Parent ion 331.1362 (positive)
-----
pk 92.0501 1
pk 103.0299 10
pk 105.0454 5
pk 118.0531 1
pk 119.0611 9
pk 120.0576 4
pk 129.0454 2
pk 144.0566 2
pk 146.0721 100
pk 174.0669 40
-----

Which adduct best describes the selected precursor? [M+H]+. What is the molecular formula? C17H16F2N4O. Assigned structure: CN(CC(=O)NCCc1cc(F)cc(F)c1)c1ccc(C#N)cn1. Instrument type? Bruker timsTOF Pro 2. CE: stepped 20/40/60 eV. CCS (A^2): 173.3.
